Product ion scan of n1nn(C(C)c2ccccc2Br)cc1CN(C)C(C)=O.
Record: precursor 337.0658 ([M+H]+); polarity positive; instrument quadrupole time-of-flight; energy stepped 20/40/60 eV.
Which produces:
Dominant, above 30% of base peak: 103.0547 104.0625 113.0827 155.0933 182.9810
Intermediate, 5-30%: 77.0386 78.0464
Ion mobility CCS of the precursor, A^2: 167.7
